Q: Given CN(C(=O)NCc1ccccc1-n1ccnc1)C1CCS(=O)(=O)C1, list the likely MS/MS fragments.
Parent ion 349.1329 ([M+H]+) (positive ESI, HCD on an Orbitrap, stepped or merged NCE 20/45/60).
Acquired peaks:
Mass	abundance	assignment
55.0543	3	C4H7+
70.0651	10	C4H8N+
103.0542	3
130.0652	27
150.0585	3	C5H12NO2S+
156.0682	7
157.0761	42	C10H9N2+
200.0820	100	C11H10N3O+
349.1323	32	C16H21N4O3S+
